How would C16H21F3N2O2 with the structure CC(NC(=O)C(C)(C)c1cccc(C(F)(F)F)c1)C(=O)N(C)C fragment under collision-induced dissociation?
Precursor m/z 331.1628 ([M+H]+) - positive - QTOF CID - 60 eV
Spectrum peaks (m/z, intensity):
```
159.0424=999
187.0737=118
109.0452=85
```
CCS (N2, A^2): 174.8
